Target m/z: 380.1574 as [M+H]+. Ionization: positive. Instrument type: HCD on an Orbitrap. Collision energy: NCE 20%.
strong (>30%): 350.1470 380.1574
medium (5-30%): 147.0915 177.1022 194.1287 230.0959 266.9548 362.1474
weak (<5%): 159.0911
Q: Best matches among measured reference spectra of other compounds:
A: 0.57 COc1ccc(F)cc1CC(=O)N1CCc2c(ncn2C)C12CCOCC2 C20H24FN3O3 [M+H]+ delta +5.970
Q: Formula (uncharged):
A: C19H20F3N3O2
Q: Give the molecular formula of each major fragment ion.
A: 362.1474 C19H19F3N3O+, 350.1470 C18H19F3N3O+, 177.1022 C10H13N2O+
Q: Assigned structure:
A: O=C(Cc1ccc(C(F)(F)F)cc1)N1CCc2[nH]cnc2C12CCOCC2
